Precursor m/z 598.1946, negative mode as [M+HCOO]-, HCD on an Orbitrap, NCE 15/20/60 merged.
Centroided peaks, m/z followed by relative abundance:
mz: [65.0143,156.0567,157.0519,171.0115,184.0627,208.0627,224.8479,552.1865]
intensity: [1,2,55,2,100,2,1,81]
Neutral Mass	553.1962
Neutral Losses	CH2O2 (formic acid from the adduct) to 552.1865
Formula	C26H23F4N9O
Class	Pyridinecarboxylic acids and derivatives
Groups	amide, tertiary amine, nitrile, pyridine, piperidine, pyrazole, pyrimidine
Name	Itacitinib
Smiles	N#CCC1(n2cc(-c3ncnc4[nH]ccc34)cn2)CN(C2CCN(C(=O)c3ccnc(C(F)(F)F)c3F)CC2)C1
